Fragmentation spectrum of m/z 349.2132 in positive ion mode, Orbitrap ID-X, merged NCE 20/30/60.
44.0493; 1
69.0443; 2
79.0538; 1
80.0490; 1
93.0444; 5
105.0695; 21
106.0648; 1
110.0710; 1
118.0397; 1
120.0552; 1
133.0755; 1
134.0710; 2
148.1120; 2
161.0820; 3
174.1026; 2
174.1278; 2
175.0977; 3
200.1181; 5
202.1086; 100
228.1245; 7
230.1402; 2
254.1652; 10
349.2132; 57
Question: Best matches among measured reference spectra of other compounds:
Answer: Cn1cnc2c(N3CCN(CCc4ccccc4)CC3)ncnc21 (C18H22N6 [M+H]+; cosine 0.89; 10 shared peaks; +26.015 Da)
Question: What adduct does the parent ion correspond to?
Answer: [M+H]+
Question: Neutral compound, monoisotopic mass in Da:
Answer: 348.2062
Question: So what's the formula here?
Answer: C20H24N6
Question: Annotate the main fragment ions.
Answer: 228.1245 C12H14N5+; 202.1086 C10H12N5+; 105.0695 C8H9+
Question: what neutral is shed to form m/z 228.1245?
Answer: C8H11N
Question: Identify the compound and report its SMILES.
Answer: Cc1nc(N2CCN(CCc3ccccc3)CC2)cc(-n2cccn2)n1
